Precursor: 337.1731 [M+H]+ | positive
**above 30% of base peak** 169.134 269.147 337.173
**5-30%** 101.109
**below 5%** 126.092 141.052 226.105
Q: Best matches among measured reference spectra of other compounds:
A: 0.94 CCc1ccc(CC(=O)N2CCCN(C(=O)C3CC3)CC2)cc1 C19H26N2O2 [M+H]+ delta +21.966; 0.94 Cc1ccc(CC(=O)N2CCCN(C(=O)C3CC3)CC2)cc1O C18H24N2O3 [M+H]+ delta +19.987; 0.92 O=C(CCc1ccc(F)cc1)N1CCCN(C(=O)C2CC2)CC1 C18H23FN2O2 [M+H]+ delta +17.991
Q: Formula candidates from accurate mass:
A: C18H22F2N2O2 (+2.6 ppm), C12H24N4O7 (+3.9 ppm), C23H25Cl (+4.0 ppm), C21H21FN2O (+6.0 ppm), C16H30FO2PS (-8.9 ppm); 40 CHNOPSFCl formulas within 10 ppm
Q: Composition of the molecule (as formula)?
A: C18H22F2N2O2
Q: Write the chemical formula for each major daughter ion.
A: 269.147 C14H19F2N2O+; 226.105 C12H14F2NO+; 169.134 C9H17N2O+; 126.092 C7H12NO+; 101.109 C5H13N2+
Q: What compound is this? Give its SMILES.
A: O=C(CCc1cccc(F)c1F)N1CCCN(C(=O)C2CC2)CC1
Q: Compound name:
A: 1-(4-cyclopropanecarbonyl-1,4-diazepan-1-yl)-3-(2,3-difluorophenyl)propan-1-one
Q: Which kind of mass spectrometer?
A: Bruker timsTOF Pro 2
Q: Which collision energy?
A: 20 eV
Q: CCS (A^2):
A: 172.1
